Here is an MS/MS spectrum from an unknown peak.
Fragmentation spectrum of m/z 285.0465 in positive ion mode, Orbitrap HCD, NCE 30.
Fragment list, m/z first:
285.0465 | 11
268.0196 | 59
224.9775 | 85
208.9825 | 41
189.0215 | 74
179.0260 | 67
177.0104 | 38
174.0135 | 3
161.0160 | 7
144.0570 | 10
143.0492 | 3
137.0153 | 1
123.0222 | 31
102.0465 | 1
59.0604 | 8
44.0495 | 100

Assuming [M+H]+, subtracting the adduct gives 285.0465 - 1.0073 = 284.0392 Da for the neutral.
Mass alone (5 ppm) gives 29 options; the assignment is C12H13ClN2O2S, error +2.1 ppm, RDBE 7.
So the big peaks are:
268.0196 C12H11ClNO2S+, loss of ammonia (H3N)
224.9775 C10H6ClO2S+, loss of C2H8N2
208.9825 C10H6ClOS+, loss of C2H8N2O
161.0160 C10H6Cl+, loss of C2H8N2O2S
123.0222 C2H7N2O2S+, loss of C10H7Cl
59.0604 C2H7N2+, loss of C10H7ClO2S
44.0495 C2H6N+, loss of C10H8ClNO2S
Candidate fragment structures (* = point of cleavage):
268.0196 *CCNS(=O)(=O)c1cccc2c(Cl)cccc12
224.9775 *S(=O)(=O)c1cccc2c(Cl)cccc12
161.0160 *c1cccc2c(Cl)cccc12
123.0222 *S(=O)(=O)NCCN
What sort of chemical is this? Benzenoids > Naphthalenes > Naphthalene sulfonic acids and derivatives
What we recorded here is N-(2-Aminoethyl)-5-chloronaphthalene-1-sulfonamide, with formula C12H13ClN2O2S and SMILES Clc1cccc2c(S(=O)(=O)NCCN)cccc12.
